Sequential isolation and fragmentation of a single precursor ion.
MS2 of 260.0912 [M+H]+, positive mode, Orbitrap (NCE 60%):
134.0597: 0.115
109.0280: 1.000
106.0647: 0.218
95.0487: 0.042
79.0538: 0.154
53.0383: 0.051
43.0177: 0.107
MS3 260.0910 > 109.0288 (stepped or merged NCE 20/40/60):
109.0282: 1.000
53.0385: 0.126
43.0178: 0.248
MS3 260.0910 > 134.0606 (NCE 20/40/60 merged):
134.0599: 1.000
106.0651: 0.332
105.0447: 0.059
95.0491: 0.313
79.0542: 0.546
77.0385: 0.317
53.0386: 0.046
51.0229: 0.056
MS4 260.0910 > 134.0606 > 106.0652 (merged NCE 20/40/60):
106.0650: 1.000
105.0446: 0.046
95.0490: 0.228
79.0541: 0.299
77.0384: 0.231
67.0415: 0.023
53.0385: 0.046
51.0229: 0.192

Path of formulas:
C14H14NO4+ -(C8H9NO2)-> C6H5O2+
C14H14NO4+ -(C6H6O3)-> C8H8NO+ -(CO)-> C7H8N+
1. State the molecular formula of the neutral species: C14H13NO4
2. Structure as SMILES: Cc1cccc(C(=O)O)c1NC(=O)c1ccoc1C
3. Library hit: 3-methyl-2-(2-methylfuran-3-amido)benzoic acid
